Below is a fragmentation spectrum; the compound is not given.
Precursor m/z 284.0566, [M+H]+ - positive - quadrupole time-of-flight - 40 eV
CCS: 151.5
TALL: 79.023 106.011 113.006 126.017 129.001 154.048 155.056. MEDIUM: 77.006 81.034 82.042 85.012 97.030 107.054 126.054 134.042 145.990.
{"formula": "C10H12F3NO3S", "groups": "amide, furan, trifluoromethyl", "smiles": "Cc1occc1S(=O)C(C)C(=O)NCC(F)(F)F"}
